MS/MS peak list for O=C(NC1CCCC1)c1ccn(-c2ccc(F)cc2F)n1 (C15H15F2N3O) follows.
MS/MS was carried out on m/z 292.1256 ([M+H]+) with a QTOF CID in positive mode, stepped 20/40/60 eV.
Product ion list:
strong (>30%): 207.038
medium (5-30%): 152.031 159.036 178.035 224.063 292.127
weak (<5%): 113.020 125.020 132.025 179.042 225.057
Ion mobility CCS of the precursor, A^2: 167.8
